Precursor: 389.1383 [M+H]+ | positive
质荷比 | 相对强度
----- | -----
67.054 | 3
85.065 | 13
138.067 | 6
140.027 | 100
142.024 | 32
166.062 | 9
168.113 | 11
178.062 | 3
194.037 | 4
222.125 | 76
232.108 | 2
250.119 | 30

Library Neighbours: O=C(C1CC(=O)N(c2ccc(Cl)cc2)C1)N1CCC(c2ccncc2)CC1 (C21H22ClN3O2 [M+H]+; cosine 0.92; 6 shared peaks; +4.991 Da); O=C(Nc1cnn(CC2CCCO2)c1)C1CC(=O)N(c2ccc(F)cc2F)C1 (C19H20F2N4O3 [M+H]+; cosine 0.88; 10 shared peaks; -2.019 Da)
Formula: C19H21ClN4O3
Fragments: 250.119 C12H16N3O3+, 140.027 C7H7ClN+, 85.065 C5H9O+
Rdbe: 11
Groups: amide, lactam, benzene ring, pyrazole, aryl chloride
Smiles: O=C(Nc1cnn(CC2CCCO2)c1)C1CC(=O)N(c2ccccc2Cl)C1
Instrument: Bruker timsTOF Pro 2
Collision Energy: 40 eV
Ccs: 197.6
